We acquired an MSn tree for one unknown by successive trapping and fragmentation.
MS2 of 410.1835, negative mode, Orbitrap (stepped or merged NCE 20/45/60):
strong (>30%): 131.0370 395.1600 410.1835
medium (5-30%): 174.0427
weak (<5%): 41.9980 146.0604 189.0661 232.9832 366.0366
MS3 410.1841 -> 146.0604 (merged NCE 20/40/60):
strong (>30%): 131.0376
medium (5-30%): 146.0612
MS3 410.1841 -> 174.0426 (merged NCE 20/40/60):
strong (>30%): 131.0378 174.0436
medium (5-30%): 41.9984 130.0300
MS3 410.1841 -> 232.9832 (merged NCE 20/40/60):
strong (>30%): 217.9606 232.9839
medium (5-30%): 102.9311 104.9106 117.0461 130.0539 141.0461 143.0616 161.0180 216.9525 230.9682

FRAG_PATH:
C21H24N5O4- -(C12H16N4O3)-> C9H8NO-
Adduct	[M-H]-
Formula	C21H25N5O4
Smiles	COc1ccc2cc(C(=O)NC3CCN(c4cn(C)c(=O)n(C)c4=O)CC3)[nH]c2c1
